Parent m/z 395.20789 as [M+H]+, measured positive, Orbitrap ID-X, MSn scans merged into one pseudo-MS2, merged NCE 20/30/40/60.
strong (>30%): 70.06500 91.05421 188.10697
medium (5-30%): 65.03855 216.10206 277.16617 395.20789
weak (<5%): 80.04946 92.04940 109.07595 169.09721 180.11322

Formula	C22H26N4O3
Diagnostic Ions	91.05421 = benzyl/tropylium, 70.06500 = pyrrolinium (proline/pyrrolidine immonium)
Groups	amide, benzene ring, pyridine, pyrrolidine
Smiles	O=C(CCNC(=O)C1CCCN1C(=O)Cc1ccccc1)NCc1cccnc1
